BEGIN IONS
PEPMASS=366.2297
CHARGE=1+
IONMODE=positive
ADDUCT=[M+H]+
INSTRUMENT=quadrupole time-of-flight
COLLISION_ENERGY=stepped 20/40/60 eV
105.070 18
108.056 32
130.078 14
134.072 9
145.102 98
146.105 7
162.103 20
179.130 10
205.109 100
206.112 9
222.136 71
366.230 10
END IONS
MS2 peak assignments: 222.136 C10H16N5O+; 205.109 C10H13N4O+; 179.130 C9H15N4+; 162.103 C9H12N3+; 145.102 C11H13+; 130.078 C10H10+; 108.056 C5H6N3+; 105.070 C8H9+. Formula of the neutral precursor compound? C21H27N5O. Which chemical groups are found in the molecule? aniline nitrogen; urea; benzene ring; piperidine. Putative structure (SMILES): n1ncccc1N1CCC(NC(=O)NC2CCCc3ccc(C)cc32)CC1.
